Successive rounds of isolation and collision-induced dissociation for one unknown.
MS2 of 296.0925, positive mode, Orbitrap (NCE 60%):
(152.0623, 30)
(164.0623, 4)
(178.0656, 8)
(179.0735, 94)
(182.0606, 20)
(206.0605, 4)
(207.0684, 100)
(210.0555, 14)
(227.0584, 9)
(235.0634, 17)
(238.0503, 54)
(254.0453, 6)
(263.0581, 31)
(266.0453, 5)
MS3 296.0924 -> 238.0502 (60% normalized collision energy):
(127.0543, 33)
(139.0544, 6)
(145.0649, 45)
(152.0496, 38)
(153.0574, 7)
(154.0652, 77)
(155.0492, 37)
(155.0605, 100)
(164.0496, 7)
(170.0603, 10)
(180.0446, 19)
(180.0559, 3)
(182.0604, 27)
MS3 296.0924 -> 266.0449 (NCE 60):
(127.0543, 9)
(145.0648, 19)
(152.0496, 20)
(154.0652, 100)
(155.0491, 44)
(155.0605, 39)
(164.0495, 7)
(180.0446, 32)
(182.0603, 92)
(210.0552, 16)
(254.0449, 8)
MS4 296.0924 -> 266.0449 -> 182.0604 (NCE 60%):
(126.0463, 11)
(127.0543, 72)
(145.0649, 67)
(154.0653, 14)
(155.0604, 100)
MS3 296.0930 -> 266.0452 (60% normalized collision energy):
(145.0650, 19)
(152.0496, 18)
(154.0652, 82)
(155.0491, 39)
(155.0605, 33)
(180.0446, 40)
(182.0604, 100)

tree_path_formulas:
C17H14NO4+ -(C3H6O)-> C14H8NO3+
C17H14NO4+ -(C2H6)-> C15H8NO4+
C17H14NO4+ -(C2H6)-> C15H8NO4+
ADDUCT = [M+H]+
FORMULA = C17H13NO4
NAME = Piperolactam D
SMILES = COc1c(OC)c(O)c2c3c(cc4ccccc42)NC(=O)c13
MAIN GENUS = Piper
